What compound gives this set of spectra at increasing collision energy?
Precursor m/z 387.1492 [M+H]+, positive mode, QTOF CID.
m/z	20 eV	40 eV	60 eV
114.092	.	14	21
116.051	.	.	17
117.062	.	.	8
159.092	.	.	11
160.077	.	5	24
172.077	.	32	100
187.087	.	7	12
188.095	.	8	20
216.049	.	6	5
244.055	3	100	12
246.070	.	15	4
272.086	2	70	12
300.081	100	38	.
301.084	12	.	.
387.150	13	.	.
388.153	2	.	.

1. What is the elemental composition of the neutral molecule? C19H22N4O3S
2. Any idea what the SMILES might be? c1cc2c(C)cc3nnc(SC(C)C(=O)N4CCOCC4)n3c2cc1OC
